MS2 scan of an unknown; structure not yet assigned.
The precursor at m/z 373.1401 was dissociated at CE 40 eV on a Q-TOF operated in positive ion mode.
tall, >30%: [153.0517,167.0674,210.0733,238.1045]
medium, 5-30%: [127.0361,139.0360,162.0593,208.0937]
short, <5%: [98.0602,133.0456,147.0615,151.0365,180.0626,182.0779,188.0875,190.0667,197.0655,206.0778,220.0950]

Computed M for [M+H]+: 373.1401 - 1.0073 = 372.1328
Of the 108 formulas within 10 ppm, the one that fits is C17H22F2N2O3S (+2.4 ppm, RDBE 7).
Main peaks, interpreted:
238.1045 C13H14F2NO+, loss of C4H9NO2S
210.0733 C11H10F2NO+, loss of C6H13NO2S
167.0674 C10H9F2+, loss of C7H14N2O3S
153.0517 C9H7F2+, loss of C8H16N2O3S
139.0360 C8H5F2+, loss of C9H18N2O3S
Annotated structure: 1-(2,4-difluorophenyl)-N-[2-(1,1-dioxo-1lambda6-thiomorpholin-4-yl)ethyl]cyclobutane-1-carboxamide (C17H22F2N2O3S), O=C(NCCN1CCS(=O)(=O)CC1)C1(c2ccc(F)cc2F)CCC1
